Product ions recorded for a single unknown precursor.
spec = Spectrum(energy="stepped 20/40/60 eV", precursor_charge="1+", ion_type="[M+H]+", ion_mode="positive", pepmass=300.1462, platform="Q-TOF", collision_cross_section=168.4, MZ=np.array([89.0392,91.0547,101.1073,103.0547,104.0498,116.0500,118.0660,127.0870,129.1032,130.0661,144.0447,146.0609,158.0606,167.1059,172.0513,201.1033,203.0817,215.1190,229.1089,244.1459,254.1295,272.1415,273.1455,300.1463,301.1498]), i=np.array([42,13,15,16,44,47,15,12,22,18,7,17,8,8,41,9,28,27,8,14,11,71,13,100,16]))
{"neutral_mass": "299.1382", "precursor_ion": "C15H18N5O2+", "fragments": "172.0513 C9H6N3O+; 129.1032 C6H13N2O+; 101.1073 C5H13N2+", "formula": "C15H17N5O2", "rdbe": "10", "groups": "amide; lactam; benzene ring", "smiles": "CN1CCCN(C(=O)c2nn[nH]c2-c2ccccc2)CC1=O"}
